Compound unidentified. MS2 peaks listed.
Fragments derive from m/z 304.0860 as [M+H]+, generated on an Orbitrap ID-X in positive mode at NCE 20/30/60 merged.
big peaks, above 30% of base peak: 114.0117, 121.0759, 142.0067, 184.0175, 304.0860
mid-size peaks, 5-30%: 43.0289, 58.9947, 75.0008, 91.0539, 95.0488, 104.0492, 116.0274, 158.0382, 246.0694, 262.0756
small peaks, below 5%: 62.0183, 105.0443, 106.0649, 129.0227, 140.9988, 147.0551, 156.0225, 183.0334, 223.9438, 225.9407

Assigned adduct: [M+H]+. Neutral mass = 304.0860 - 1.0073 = 303.0787 Da.
24 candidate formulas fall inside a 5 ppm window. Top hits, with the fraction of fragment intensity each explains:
C13H13N5O2S -0.9 ppm, 99%
C8H14ClN9S +1.9 ppm, 76%
C10H14FN5O3S -4.7 ppm, 99%
Coverage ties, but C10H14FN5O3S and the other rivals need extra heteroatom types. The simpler C13H13N5O2S is right (-0.9 ppm; RDBE 10).
My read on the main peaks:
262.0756 C11H12N5OS+, loss of ketene (C2H2O)
184.0175 C6H6N3O2S+, loss of C7H8N2
158.0382 C5H8N3OS+, loss of C8H6N2O
142.0067 C4H4N3OS+, loss of C9H10N2O
121.0759 C7H9N2+, loss of C6H5N3O2S
116.0274 C3H6N3S+, loss of C10H8N2O2
114.0117 C3H4N3S+, loss of C10H10N2O2
104.0492 C7H6N+, loss of C6H8N4O2S
91.0539 C7H7+, loss of C6H7N5O2S; benzyl/tropylium
What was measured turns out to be CC(=O)Nc1nnc(CC(=O)NN=Cc2ccccc2)s1, i.e. C13H13N5O2S.
